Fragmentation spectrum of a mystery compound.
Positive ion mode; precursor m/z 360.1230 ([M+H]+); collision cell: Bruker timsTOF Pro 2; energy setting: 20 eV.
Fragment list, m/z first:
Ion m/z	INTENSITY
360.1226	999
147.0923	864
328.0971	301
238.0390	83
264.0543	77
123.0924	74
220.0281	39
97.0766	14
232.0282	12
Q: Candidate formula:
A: C17H18ClN5O2
Q: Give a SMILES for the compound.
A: COC1CC(c2nc(C)c(C)[nH]2)N(C(=O)c2ncc(C#N)cc2Cl)C1
